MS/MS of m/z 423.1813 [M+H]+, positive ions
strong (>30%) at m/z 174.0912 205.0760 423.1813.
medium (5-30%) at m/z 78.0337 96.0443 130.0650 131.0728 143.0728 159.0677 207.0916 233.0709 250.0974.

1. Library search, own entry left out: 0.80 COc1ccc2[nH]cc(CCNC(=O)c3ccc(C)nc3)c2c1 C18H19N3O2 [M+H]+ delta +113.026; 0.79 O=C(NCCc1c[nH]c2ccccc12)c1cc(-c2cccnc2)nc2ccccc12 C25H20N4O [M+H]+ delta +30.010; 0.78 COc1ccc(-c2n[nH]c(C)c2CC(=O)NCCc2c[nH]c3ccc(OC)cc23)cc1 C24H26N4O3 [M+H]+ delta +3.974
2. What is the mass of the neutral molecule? 422.1743
3. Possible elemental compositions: C26H22N4O2 (-0.6 ppm), C22H31Cl2F3 (-3.5 ppm), C20H33Cl2FN2S (+3.5 ppm); 82 CHNOPSFCl formulas within 5 ppm
4. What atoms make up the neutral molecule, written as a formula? C26H22N4O2
5. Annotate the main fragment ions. 250.0974 C15H12N3O+, 205.0760 C14H9N2+, 174.0912 C11H12NO+, 159.0677 C10H9NO+, 130.0650 C9H8N+
6. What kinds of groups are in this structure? amide; methoxy; benzene ring; pyridine; indole
7. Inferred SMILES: c1(-c2cc(C(=O)NCCc3c[nH]c4ccc(OC)cc34)c3ccccc3n2)ccccn1
8. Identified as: N-[2-(5-METHOXY-1H-INDOL-3-YL)ETHYL]-2-(PYRIDIN-2-YL)QUINOLINE-4-CARBOXAMIDE
9. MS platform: Orbitrap ID-X, MSn scans merged into one pseudo-MS2
10. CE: stepped or merged NCE 20/40/45/60
